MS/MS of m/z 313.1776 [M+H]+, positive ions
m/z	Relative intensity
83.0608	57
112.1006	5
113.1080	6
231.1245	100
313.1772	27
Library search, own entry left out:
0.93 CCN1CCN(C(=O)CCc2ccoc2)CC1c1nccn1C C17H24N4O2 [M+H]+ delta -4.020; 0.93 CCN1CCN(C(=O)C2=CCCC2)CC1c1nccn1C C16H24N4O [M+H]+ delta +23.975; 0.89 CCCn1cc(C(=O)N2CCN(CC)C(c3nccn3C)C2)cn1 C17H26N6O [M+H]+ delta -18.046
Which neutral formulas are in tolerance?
C16H20N6O (+1.5 ppm), C12H28N2O5S (-5.0 ppm), C10H25ClN6O3 (+8.5 ppm); 29 CHNOPSFCl formulas within 10 ppm
What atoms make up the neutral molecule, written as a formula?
C16H20N6O
Formula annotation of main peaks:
231.1245 C12H15N4O+; 113.1080 C6H13N2+; 112.1006 C6H12N2+; 83.0608 C4H7N2+
Predicted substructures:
amide; tertiary amine; nitrile; piperazine; imidazole
Proposed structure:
CCN1CCN(C(=O)c2c[nH]c(C#N)c2)CC1c1nccn1C
Compound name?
4-[4-ethyl-3-(1-methyl-1H-imidazol-2-yl)piperazine-1-carbonyl]-1H-pyrrole-2-carbonitrile
MS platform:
Bruker timsTOF Pro 2
Which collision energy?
20 eV
Collision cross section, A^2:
175.7
